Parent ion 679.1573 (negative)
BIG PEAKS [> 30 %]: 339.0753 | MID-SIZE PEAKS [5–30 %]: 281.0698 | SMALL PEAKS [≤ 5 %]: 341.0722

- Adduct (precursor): [2M-H]-
- Neutral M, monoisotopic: 340.0826
- Give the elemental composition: C15H17ClN2O5
- What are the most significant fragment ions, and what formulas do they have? 339.0753 C15H16ClN2O5-; 281.0698 C13H14ClN2O3-
- How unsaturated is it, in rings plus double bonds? 8
- Record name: 2-{2-chloro-4-[2-(2-oxopiperidin-1-yl)acetamido]phenoxy}acetic acid
- Canonical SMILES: c1c(NC(=O)CN2CCCCC2=O)ccc(OCC(=O)O)c1Cl
- MS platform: Bruker timsTOF Pro 2
- Which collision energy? 20 eV
- CCS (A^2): 237.9
